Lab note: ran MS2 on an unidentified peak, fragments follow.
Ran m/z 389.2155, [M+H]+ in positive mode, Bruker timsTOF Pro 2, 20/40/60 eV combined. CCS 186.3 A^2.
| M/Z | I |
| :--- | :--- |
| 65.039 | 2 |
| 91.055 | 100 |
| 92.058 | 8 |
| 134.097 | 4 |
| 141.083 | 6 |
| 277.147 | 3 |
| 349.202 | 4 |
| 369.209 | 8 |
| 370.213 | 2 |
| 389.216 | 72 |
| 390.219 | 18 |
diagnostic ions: 91.055 = benzyl/tropylium
formula: C21H26F2N4O
rdbe: 10
groups: amide, tertiary amine, benzene ring, pyrrolidine, pyrazole
smiles: Cc1nn(C(F)F)c(C)c1CC(=O)N1CC2CN(Cc3ccccc3)CC2C1
